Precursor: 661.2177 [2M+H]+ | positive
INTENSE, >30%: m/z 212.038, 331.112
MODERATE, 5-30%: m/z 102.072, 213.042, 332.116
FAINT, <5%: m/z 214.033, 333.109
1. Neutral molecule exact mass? 330.1050
2. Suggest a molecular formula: C14H19FN2O4S
3. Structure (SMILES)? c1(S(N)(=O)=O)cc(C)c(C)c(C(=O)N2CC(F)CC2CO)c1
4. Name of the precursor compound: 3-[(2S,4S)-4-fluoro-2-(hydroxymethyl)pyrrolidine-1-carbonyl]-4,5-dimethylbenzene-1-sulfonamide
5. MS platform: Bruker timsTOF Pro 2
6. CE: stepped 20/40/60 eV
7. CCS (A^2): 234.0
